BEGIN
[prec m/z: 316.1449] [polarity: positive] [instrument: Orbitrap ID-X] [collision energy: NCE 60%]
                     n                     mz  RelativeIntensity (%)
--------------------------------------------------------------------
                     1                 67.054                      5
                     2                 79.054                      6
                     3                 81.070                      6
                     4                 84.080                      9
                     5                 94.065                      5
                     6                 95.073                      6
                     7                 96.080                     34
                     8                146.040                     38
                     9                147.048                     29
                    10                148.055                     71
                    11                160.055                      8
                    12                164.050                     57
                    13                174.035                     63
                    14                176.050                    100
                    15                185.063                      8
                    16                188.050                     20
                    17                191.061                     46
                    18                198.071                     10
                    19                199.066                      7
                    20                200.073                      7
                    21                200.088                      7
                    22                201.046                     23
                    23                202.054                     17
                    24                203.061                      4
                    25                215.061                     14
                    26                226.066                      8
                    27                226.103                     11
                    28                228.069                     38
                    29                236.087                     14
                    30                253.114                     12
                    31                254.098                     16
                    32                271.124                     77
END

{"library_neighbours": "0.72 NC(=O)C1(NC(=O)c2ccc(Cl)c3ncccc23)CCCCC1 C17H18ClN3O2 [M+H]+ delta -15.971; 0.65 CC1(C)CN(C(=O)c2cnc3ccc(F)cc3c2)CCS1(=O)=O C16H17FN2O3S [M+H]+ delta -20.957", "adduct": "[M+H]+", "candidate_formulas": "C9H22FN5O4S (-0.1 ppm), C10H26N3O4PS (-1.7 ppm), C17H18FN3O2 (-2.2 ppm), C8H20F2N7O2P (-2.5 ppm); 19 CHNOPSFCl formulas within 5 ppm", "formula": "C17H18FN3O2", "rdbe": "10", "smiles": "NC(=O)C1(NC(=O)c2cnc3ccc(F)cc3c2)CCCCC1"}
